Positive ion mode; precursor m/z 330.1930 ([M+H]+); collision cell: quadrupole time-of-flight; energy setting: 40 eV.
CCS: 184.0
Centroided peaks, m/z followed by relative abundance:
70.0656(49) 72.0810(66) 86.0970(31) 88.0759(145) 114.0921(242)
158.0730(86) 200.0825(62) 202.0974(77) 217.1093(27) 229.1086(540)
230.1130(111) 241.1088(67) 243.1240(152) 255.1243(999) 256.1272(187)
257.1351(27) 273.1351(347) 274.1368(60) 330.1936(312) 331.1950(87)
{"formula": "C17H23N5O2", "smiles": "C1CN(C)CC(CNc2ccc(-c3nc(C)c(C)c(=O)[nH]3)cn2)O1", "name": "5,6-dimethyl-2-(6-{[(4-methylmorpholin-2-yl)methyl]amino}pyridin-3-yl)-3,4-dihydropyrimidin-4-one"}
